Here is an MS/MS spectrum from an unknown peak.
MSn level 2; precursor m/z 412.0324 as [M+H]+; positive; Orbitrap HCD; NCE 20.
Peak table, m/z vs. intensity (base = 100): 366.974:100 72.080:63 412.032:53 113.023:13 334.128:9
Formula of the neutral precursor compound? C16H18BrN3O3S. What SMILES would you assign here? CN(C)CCN(C(=O)C1=COCCO1)c1nc2ccc(Br)cc2s1.
